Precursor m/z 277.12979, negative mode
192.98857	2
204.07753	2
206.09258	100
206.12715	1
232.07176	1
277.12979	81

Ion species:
[M-H]-
Mass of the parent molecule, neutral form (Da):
278.1379
Give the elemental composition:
C13H18N4O3
Does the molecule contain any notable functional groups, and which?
amide, urea, pyridine, piperazine
What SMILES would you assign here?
N1(C(=O)c2cncc(O)c2)CCN(C(=O)NCC)CC1
Instrument:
Orbitrap ID-X
CE:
NCE 20
